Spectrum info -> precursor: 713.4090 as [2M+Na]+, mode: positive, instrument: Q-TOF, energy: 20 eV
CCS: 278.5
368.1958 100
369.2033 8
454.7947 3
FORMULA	C16H31N3O3S
